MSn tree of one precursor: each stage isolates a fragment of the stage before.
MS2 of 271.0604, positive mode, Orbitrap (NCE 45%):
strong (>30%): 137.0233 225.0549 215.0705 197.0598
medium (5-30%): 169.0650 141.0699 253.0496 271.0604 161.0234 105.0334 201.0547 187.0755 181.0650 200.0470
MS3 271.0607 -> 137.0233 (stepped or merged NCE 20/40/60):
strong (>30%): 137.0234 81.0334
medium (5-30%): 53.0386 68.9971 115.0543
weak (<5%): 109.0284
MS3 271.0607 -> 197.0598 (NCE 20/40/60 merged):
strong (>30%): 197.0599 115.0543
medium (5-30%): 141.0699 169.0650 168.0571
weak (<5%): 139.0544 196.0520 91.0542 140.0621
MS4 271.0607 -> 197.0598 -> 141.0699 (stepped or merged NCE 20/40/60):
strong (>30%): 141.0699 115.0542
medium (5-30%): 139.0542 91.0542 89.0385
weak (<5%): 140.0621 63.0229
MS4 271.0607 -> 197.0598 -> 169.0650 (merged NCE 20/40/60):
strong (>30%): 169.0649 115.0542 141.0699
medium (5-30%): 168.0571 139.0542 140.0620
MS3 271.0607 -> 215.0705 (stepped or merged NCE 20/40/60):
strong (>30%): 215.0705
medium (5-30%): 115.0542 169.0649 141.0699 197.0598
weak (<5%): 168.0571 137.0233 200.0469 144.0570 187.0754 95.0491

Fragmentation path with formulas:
C15H11O5+ -(C2O2)-> C13H11O3+
1. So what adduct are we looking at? [M+H]+
2. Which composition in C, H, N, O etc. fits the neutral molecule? C15H10O5
3. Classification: Flavones
4. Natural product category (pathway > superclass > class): Shikimates and Phenylpropanoids; Flavonoids; Flavones
5. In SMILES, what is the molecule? O=c1cc(-c2ccc(O)c(O)c2)oc2cc(O)ccc12
6. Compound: 7,3',4'-Trihydroxyflavone
7. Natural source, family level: Fabaceae
